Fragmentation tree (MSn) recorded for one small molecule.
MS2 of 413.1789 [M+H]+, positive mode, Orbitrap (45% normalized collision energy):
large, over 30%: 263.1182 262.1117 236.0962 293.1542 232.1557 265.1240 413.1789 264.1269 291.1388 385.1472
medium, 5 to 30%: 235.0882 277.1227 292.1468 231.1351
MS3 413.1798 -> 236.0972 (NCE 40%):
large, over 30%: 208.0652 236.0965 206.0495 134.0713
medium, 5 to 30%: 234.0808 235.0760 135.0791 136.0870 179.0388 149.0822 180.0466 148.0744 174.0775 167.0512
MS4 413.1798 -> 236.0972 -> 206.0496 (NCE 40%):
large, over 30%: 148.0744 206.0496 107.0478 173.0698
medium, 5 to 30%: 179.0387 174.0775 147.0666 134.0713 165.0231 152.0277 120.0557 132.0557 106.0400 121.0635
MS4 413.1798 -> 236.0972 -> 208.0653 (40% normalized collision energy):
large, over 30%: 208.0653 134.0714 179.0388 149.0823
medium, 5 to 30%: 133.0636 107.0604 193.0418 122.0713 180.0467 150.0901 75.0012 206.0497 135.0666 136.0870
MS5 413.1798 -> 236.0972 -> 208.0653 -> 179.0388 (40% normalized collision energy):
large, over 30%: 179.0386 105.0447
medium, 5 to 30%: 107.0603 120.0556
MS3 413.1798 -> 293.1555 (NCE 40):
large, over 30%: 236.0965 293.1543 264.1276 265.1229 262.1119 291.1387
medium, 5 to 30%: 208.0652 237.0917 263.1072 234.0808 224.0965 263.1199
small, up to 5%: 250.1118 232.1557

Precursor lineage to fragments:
C17H29N6O2S2+ -(C7H15NO2S)-> C10H14N5S+ -(C2H6)-> C8H8N5S+
C17H29N6O2S2+ -(C7H15NO2S)-> C10H14N5S+ -(C2H4)-> C8H10N5S+ -(CH3N)-> C7H7N4S+
C17H29N6O2S2+ -(C4H8O2S)-> C13H21N6S+
Formula	C17H28N6O2S2
Class	Aryl thioethers
Smiles	CCCCS(=O)(=O)N1CCc2c(c(-c3nnc(SCC)n3CC)nn2C)C1
